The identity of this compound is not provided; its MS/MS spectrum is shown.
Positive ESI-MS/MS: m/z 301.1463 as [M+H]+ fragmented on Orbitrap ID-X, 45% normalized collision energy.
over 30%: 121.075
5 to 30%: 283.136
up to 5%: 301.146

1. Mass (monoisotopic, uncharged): 300.1386
2. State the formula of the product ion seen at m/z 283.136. C16H16FN4+
3. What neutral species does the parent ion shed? H2O (water) to 283.136
4. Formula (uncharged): C16H17FN4O
5. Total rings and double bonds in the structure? 10
6. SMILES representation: Cc1ccc(NC(=O)c2cc(N3CCCC3)ncn2)cc1F
